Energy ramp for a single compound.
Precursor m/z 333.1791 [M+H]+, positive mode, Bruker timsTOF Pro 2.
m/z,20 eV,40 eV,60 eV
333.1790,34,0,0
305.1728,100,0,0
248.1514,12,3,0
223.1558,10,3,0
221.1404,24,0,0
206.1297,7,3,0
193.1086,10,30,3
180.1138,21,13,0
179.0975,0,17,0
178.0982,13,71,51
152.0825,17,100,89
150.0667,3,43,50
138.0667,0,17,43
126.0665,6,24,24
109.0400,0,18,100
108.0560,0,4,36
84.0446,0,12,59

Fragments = 223.1558 C11H19N4O+, 221.1404 C11H17N4O+, 193.1086 C9H13N4O+, 180.1138 C9H14N3O+, 178.0982 C9H12N3O+, 152.0825 C7H10N3O+, 150.0667 C7H8N3O+, 138.0667 C6H8N3O+
Formula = C14H20N8O2
Smiles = CCOc1cc(C)nc(N2CCN(C(=O)Cn3cnnn3)CC2)n1
Name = 1-[4-(4-ethoxy-6-methylpyrimidin-2-yl)piperazin-1-yl]-2-(1H-1,2,3,4-tetrazol-1-yl)ethan-1-one
